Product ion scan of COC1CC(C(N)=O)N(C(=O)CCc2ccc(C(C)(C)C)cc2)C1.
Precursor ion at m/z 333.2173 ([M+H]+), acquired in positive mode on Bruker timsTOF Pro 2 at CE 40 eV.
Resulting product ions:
100.076 100
133.066 28
68.051 12
147.117 4
